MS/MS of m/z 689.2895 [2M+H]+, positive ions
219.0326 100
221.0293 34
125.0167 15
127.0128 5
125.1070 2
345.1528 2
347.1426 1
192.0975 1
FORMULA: C18H21ClN4O
FRAGMENTS: 219.0326 C11H8ClN2O+, 125.0167 C7H6Cl+
DIAGNOSTIC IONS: 125.0167 = chlorobenzyl
GROUPS: amide; tertiary amine; benzene ring; piperazine; pyrazole; aryl chloride
SMILES: c1cccc(Cl)c1Cn1cc(C(=O)N2CCN(C3CC3)CC2)cn1
INSTRUMENT: Bruker timsTOF Pro 2
COLLISION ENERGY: 60 eV
CCS: 264.2
